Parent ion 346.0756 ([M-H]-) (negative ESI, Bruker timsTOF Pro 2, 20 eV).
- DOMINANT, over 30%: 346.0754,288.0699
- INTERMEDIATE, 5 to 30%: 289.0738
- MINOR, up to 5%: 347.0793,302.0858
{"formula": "C17H17NO5S", "smiles": "O=C(O)COc1cccc(C(=O)N2CCOC(c3ccsc3)C2)c1"}
